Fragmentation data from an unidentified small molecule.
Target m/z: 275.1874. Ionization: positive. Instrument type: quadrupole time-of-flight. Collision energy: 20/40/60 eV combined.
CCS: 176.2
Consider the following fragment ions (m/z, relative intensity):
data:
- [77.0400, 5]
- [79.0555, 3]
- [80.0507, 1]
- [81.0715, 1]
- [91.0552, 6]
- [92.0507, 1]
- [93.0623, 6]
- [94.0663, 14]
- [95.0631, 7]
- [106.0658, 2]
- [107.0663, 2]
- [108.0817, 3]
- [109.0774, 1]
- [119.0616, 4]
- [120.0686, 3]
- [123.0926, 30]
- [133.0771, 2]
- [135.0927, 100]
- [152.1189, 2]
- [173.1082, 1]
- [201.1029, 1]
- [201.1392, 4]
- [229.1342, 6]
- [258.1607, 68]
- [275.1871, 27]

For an [M+H]+ ion, the uncharged species has mass 275.1874 - 1.0073 = 274.1801 Da.
9 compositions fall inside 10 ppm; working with C15H22N4O (+2.8 ppm; RDBE 7).
Fragments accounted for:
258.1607 C15H20N3O+, loss of ammonia (H3N)
229.1342 C14H17N2O+, loss of CH6N2
135.0927 C8H11N2+, loss of C7H12N2O
123.0926 C7H11N2+, loss of C8H12N2O
119.0616 C7H7N2+, loss of C8H16N2O
94.0663 C6H8N+, loss of C9H15N3O
91.0552 C7H7+, loss of C8H16N4O
79.0555 C6H7+, loss of C9H16N4O
77.0400 C6H5+, loss of C9H18N4O
Substructure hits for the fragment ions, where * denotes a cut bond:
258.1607 *C1CC(C(=O)NCc2cc(C3CC3)nn2C)C2CC12
135.0927 *Cc1cc(C2CC2)nn1C
123.0926 *c1cc(C2CC2)nn1C
119.0616 *c1cc(C2CC2)nn1C
All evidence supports C15H22N4O with the connectivity Cn1nc(C2CC2)cc1CNC(=O)C1CC(N)C2CC12.
